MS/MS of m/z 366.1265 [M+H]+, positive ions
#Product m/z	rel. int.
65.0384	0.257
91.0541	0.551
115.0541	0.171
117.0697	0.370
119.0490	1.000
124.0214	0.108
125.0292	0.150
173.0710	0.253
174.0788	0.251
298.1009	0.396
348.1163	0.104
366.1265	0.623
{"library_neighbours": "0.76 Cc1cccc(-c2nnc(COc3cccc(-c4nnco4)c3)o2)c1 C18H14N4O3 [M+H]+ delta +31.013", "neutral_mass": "365.1198", "formula": "C20H19N3O2S", "precursor_ion": "C20H20N3O2S+", "neutral_losses": "H2O (water) to 348.1163", "rdbe": "13", "smiles": "Cc1ccccc1-c1nnc(CSc2ccc(NC(=O)C3CC3)cc2)o1", "name": "N-[4-({[5-(2-METHYLPHENYL)-1,3,4-OXADIAZOL-2-YL]METHYL}SULFANYL)PHENYL]CYCLOPROPANECARBOXAMIDE", "instrument": "Orbitrap ID-X, MSn scans merged into one pseudo-MS2", "collision_energy": "stepped or merged NCE 20/30/40/60"}
